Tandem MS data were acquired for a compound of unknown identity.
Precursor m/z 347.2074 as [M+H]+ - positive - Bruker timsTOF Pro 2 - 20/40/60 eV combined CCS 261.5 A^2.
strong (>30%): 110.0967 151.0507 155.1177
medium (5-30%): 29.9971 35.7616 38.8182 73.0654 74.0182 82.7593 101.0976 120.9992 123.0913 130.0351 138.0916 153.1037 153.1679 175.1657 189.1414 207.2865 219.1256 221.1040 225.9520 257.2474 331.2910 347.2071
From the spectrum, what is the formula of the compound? C18H26N4O3. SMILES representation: N1(C(=O)NCCc2cccc(C(=O)NC)c2)CCN2CCOCC2C1.
